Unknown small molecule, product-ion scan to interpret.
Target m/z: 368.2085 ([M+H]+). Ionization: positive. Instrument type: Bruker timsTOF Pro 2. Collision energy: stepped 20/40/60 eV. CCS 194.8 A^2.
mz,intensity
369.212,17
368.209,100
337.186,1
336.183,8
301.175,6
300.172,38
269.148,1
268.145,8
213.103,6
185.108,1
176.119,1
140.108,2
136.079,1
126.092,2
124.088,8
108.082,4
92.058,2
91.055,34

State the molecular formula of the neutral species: C20H25N5O2
Putative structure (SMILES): COC1(c2nc(Cc3ccccc3)no2)CCN(CCn2cccn2)CC1
